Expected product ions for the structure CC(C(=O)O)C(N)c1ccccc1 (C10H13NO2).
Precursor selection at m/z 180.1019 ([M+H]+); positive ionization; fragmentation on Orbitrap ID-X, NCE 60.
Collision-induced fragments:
(79.054 100)
(91.054 34)
(95.049 11)
(107.049 10)
(77.039 4)
(115.055 3)
(65.039 3)
(57.034 2)
